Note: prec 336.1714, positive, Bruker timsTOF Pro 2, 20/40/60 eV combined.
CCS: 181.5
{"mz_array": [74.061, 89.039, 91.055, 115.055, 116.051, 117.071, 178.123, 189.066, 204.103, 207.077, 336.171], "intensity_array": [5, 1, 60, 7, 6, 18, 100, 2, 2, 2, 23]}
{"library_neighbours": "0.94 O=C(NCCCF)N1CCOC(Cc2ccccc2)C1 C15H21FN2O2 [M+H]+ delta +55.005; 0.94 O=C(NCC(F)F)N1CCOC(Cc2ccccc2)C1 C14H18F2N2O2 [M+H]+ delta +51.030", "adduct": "[M+H]+", "candidate_formulas": "C15H24F3N3S (-0.5 ppm), C20H21N3O2 (+2.2 ppm), C12H25F4N3OS (-3.9 ppm), C15H21F4N3O (+6.1 ppm); 37 CHNOPSFCl formulas within 10 ppm", "formula": "C20H21N3O2", "smiles": "N#Cc1cccc(CNC(=O)N2CCOC(Cc3ccccc3)C2)c1"}
